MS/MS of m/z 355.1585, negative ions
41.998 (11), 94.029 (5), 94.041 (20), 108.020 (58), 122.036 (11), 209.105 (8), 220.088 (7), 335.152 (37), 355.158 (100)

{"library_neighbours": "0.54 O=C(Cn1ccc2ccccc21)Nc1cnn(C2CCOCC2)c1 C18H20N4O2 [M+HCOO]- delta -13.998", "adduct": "[M-H]-", "formula": "C16H22F2N4O3", "precursor_ion": "C16H21F2N4O3-", "smiles": "C1(C(=O)Nc2ccn(CC(=O)N3CCOCC3)n2)CCC(F)(F)CC1", "instrument": "Orbitrap ID-X", "collision_energy": "merged NCE 20/45/60"}
